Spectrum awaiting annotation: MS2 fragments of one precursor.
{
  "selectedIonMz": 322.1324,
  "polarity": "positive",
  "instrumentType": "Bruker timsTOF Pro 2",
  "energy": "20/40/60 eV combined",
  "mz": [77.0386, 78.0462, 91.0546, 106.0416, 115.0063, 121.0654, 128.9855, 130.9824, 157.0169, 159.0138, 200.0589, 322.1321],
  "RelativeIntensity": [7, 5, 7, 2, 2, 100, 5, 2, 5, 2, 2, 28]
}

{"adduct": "[M+H]+", "neutral_mass": "321.1244", "formula": "C16H20ClN3O2", "smiles": "CCN(Cc1ccc(OC)cc1)C(=O)c1c(Cl)cnn1CC", "name": "4-chloro-N,1-diethyl-N-[(4-methoxyphenyl)methyl]-1H-pyrazole-5-carboxamide"}
